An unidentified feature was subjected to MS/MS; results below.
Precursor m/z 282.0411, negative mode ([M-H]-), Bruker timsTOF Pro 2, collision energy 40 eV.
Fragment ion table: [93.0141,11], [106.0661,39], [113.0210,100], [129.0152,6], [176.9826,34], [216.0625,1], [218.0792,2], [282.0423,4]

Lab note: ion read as [M-H]-, so M = 282.0411 + 1.0073 = 283.0484 Da.
The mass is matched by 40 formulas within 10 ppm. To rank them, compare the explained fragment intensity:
C8H9N7O3S -1.3 ppm, 100%
C13H11F2NO2S +1.8 ppm, 100%
C8H14FN3O3S2 +8.2 ppm, 100%
C6H11F2N7S2 -0.6 ppm, 99%
C5H13ClF3N5OS +0.8 ppm, 99%
Equal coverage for C13H11F2NO2S and C8H9N7O3S in the MS/MS; the formula we report is C13H11F2NO2S (+1.8 ppm, RDBE 8).
Explained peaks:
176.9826 C6H3F2O2S-, loss of C7H7N
113.0210 C6H3F2-, loss of C7H7NO2S
106.0661 C7H8N-, loss of C6H2F2O2S
93.0141 C6H2F-, loss of C7H8FNO2S
Putative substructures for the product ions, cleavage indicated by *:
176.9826 *S(=O)(=O)c1ccc(F)c(F)c1
113.0210 *c1ccc(F)c(F)c1
106.0661 *Nc1ccccc1C
Pretty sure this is c1cc(F)c(F)cc1S(=O)(=O)Nc1ccccc1C - formula checks out as C13H11F2NO2S.
